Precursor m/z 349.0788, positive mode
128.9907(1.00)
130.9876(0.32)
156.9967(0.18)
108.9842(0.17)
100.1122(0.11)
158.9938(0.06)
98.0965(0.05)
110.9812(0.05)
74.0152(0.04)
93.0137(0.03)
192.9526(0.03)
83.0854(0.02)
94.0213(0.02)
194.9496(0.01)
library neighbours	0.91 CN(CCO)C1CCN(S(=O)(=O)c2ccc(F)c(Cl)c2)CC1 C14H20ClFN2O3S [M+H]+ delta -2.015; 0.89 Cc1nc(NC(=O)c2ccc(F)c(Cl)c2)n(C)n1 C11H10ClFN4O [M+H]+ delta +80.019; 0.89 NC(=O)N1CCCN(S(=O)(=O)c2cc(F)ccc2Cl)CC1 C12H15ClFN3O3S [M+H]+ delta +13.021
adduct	[M+H]+
formula	C14H18ClFN2O3S
fragments	128.9907 C6H3ClF+, 108.9842 C6H2Cl+, 100.1122 C6H14N+, 98.0965 C6H12N+, 74.0152 C6H2+
rdbe	6
smiles	O=C(CNS(=O)(=O)c1ccc(F)c(Cl)c1)N1CCCCCC1
instrument	Bruker timsTOF Pro 2
collision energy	60 eV
ccs	178.1
